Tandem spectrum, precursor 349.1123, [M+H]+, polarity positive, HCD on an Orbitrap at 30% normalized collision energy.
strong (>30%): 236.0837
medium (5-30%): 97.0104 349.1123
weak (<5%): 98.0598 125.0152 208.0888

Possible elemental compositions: C13H15F3N4O4 (+1.4 ppm), C14H11F3N8 (-2.5 ppm), C17H18FN2O3P (+3.2 ppm), C18H21ClN2OS (-3.7 ppm), C10H23Cl2FN6S (-4.5 ppm); 46 CHNOPSFCl formulas within 5 ppm
Formula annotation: C18H21ClN2OS
State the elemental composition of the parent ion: C18H22ClN2OS+
Fragment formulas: 236.0837 C13H15ClNO+, 97.0104 C5H5S+
What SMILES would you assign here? C1CCC(c2ccc(Cl)cc2)CN(C(=O)NCc2cccs2)C1
